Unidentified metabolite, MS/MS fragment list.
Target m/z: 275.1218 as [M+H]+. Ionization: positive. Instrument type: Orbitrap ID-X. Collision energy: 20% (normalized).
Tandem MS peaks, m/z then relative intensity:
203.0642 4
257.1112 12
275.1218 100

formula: C15H18N2OS
name: 1-(5-Phenyl-1,3-thiazol-2-yl)azepan-4-ol
smiles: OC1CCCN(c2ncc(-c3ccccc3)s2)CC1
